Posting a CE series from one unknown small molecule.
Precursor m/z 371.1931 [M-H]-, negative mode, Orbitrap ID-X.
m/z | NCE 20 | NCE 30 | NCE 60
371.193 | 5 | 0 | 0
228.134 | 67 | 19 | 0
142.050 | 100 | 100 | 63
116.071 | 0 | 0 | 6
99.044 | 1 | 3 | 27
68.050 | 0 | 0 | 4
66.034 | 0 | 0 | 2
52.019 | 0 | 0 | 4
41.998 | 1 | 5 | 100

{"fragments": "228.134 C10H18N3O3-, 41.998 CNO-", "formula": "C16H28N4O6", "smiles": "CC(C)C(NC(=O)N1CCN(C(=O)NC(C(=O)O)C(C)C)CC1)C(=O)O"}
